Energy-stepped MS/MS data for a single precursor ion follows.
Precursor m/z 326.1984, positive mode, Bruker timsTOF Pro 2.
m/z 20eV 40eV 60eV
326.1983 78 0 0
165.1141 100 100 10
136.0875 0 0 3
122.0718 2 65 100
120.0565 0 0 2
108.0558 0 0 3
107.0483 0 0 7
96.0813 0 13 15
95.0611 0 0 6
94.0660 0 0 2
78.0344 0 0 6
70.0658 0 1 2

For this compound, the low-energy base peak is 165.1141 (C8H13N4+) and the high-energy base peak is 122.0718 (C6H8N3+).
Determine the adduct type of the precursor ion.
[M+H]+
Label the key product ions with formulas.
165.1141 C8H13N4+, 122.0718 C6H8N3+, 96.0813 C6H10N+
Empirical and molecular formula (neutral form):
C18H23N5O
Inferred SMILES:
CC1Cc2ccccc2N1C(=O)CN1CCC(c2nnc[nH]2)CC1
